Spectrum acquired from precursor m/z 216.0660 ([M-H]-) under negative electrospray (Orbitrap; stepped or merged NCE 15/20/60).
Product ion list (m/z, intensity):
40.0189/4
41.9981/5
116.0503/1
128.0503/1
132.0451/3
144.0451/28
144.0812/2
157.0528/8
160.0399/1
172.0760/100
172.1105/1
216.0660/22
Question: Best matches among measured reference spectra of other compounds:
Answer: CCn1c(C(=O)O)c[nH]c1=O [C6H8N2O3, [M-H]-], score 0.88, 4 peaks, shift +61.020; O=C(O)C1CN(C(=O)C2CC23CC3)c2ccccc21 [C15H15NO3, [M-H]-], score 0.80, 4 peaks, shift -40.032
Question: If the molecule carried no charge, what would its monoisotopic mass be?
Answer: 217.0739
Question: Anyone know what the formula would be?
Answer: C12H11NO3
Question: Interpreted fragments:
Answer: 172.0760 C11H10NO-; 157.0528 C10H7NO-; 144.0451 C9H6NO-; 41.9981 CNO-
Question: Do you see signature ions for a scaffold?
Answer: 41.9981 = cyanate
Question: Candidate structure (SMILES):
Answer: CC(C(=O)O)n1ccc2ccccc2c1=O
